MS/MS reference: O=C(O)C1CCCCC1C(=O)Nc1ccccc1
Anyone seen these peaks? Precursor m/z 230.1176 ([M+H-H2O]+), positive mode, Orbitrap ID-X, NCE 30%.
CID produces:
- big peaks: 202.123 [C13H16NO+]; 120.044 [C7H6NO+]; 83.085 [C6H11+]
- mid-size peaks: 230.118 [C14H16NO2+]; 94.065 [C6H8N+]; 92.049 [C6H6N+]; 81.069 [C6H9+]; 55.054 [C4H7+]
- small peaks: 184.112 [C13H14N+]; 174.128 [C12H16N+]; 109.064 [C7H9O+]
